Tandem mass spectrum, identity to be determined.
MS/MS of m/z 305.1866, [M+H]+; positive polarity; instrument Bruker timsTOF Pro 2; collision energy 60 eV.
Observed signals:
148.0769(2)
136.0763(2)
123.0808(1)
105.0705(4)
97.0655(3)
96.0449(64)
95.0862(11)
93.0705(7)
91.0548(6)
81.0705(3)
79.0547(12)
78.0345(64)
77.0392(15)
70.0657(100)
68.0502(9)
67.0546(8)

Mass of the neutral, [M+H]+ basis: 305.1866 - 1.0073 = 304.1793 Da
Accurate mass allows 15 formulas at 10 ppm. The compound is C17H24N2O3 (+2.1 ppm, 7 rings plus double bonds).
Consistent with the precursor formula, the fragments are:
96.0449 C5H6NO+, loss of C12H19NO2
95.0862 C7H11+, loss of C10H14N2O3
79.0547 C6H7+, loss of C11H18N2O3
78.0345 C5H4N+, loss of C12H21NO3
77.0392 C6H5+, loss of C11H20N2O3
70.0657 C4H8N+, loss of C13H17NO3; pyrrolinium (proline/pyrrolidine immonium)
68.0502 C4H6N+, loss of C13H19NO3
Fragments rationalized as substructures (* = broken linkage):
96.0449 *Oc1ccccn1
78.0345 *c1ccccn1
70.0657 *C1CCN(*)C1
68.0502 *C1CCN(*)C1
The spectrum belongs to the C17H24N2O3 compound C1CC(CCC(=O)N2CCC(Oc3ccccn3)C2)CCO1.
